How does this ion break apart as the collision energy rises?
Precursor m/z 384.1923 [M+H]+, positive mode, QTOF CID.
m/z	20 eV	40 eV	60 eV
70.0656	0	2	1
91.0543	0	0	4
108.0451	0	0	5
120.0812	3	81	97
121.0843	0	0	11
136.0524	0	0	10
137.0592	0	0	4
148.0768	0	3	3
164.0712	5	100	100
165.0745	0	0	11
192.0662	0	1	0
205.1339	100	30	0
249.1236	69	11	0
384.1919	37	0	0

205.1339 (C12H17N2O+) is most intense at low collision energy but is overtaken by 164.0712 (C9H10NO2+) at high collision energy.
Q: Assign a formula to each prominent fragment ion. 249.1236 C13H17N2O3+; 205.1339 C12H17N2O+; 164.0712 C9H10NO2+; 120.0812 C8H10N+
What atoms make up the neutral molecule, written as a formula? C21H25N3O4
Structural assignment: N(C(=O)CN(CC)CC(=O)N(C)c1ccccc1)c1ccc2c(c1)OCCO2
